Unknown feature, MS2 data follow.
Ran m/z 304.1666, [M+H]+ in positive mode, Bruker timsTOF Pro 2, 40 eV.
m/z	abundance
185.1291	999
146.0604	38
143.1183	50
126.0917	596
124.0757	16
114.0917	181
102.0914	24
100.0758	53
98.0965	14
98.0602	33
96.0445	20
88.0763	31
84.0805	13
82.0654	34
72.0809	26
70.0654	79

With [M+H]+ as the ion type, we get M = 304.1666 - 1.0073 = 303.1593.
Tolerance 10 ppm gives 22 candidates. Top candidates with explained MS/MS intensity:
C13H22FN3O4 -0.4 ppm, 98%
C9H21N9OS +1.1 ppm, 98%
C16H21N3O3 +3.4 ppm, 99%
C10H22N7O2P +6.8 ppm, 98%
C13H25N3O3S -7.7 ppm, 98%
Coverage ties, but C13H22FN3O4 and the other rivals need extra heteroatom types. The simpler C16H21N3O3 is right (+3.4 ppm; RDBE 8).
Working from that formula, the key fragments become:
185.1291 C9H17N2O2+, loss of C7H5NO
146.0604 C9H8NO+, loss of C7H14N2O2
143.1183 C7H15N2O+, loss of C9H7NO2
126.0917 C7H12NO+, loss of C9H10N2O2
114.0917 C6H12NO+, loss of C10H10N2O2
100.0758 C5H10NO+, loss of C11H12N2O2; methylene-morpholinium
70.0654 C4H8N+, loss of C12H14N2O3
On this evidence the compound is N-({4-[1-(1,3-benzoxazol-2-yl)ethyl]morpholin-2-yl}methyl)acetamide (C16H21N3O3), SMILES CC(=O)NCC1CN(C(C)c2nc3ccccc3o2)CCO1.
